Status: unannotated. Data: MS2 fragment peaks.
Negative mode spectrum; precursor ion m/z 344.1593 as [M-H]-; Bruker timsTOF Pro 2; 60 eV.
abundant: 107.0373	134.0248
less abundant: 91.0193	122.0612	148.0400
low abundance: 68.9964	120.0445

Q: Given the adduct [M-H]-, what is the neutral mass? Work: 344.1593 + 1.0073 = 345.1666 Da.
Formula: C16H22F3N3O2, +0.5 ppm, RDBE 6 (one of 45 candidates at 10 ppm).
With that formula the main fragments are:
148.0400 C8H6NO2-, loss of C8H15F3N2
134.0248 C7H4NO2-, loss of C9H17F3N2
122.0612 C7H8NO-, loss of C9H13F3N2O
107.0373 C6H5NO-, loss of C10H16F3N2O
91.0193 C6H3O-, loss of C10H18F3N3O
68.9964 CF3-, loss of C15H21N3O2
This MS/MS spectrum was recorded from COc1cccc(NC(=O)CN2CCCN(CC(F)(F)F)CC2)c1, which has the formula C16H22F3N3O2.
